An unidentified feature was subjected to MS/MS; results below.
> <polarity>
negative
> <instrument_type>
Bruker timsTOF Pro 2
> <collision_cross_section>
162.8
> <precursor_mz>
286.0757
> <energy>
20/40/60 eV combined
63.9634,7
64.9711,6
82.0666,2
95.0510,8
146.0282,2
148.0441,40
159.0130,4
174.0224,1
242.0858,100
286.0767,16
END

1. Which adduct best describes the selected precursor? [M-H]-
2. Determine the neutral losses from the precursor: CO2 (carbon dioxide) to 242.0858
3. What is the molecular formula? C12H17NO5S
4. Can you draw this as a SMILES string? Cc1oc(C)cc1S(=O)(=O)N1CC(C)C(C(=O)O)C1
